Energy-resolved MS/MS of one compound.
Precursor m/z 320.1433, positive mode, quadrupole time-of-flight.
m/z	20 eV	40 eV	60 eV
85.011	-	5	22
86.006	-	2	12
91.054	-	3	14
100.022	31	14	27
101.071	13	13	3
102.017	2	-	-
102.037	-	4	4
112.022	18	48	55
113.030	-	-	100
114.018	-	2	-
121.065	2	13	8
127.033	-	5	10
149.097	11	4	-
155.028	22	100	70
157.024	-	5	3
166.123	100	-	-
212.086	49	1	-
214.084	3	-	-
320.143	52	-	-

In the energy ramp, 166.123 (C10H16NO+) starts as the base peak and 113.030 (C5H7NS+) ends as it.
Adduct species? [M+H]+. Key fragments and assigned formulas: 212.086 C9H14N3OS+, 166.123 C10H16NO+, 155.028 C6H7N2OS+, 149.097 C10H13O+, 127.033 C5H7N2S+, 121.065 C8H9O+, 113.030 C5H7NS+, 112.022 C5H6NS+. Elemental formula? C16H21N3O2S. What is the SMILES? Cc1cccc(OCC(C)NC(=O)NCc2scnc2C)c1. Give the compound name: 3-[(4-methyl-1,3-thiazol-5-yl)methyl]-1-[1-(3-methylphenoxy)propan-2-yl]urea.
